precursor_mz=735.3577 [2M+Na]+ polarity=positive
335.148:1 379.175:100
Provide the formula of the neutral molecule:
C19H24N4O3
Precursor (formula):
C38H48N8NaO6+
Give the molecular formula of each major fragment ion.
379.175 C19H24N4NaO3+
Give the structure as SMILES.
CC1Cc2c(C(=O)NCc3cc(OC4CCC4)ccn3)n[nH]c2C(C)O1
Which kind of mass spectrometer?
Bruker timsTOF Pro 2
CE:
40 eV
Collision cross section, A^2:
277.7
